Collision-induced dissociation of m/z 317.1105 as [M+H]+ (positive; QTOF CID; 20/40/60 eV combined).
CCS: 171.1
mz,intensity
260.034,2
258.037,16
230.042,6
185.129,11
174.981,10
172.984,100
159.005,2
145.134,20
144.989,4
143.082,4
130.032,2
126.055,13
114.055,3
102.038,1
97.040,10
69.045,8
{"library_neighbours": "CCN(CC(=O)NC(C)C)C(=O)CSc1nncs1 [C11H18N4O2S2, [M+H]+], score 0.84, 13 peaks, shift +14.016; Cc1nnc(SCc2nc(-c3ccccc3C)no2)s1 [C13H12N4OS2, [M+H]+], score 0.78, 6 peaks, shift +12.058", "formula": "C12H20N4O2S2", "smiles": "CCN(CC(=O)NC(C)C)C(=O)CSc1nnc(C)s1"}
